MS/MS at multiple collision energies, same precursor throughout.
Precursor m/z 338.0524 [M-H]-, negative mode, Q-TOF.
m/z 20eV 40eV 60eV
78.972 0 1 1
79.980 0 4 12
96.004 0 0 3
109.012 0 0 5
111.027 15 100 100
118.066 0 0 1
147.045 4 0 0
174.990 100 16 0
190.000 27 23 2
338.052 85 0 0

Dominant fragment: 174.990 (C6H7O2S2-) at low energy, 111.027 (C6H7S-) at high energy.
Note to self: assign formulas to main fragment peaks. 190.000 C6H8NO2S2-, 174.990 C6H7O2S2-, 111.027 C6H7S-, 79.980 H2NO2S-
Anyone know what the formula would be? C15H17NO4S2
Canonical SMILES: Cc1cc(S(=O)(=O)NC(Cc2ccccc2)C(=O)O)c(C)s1
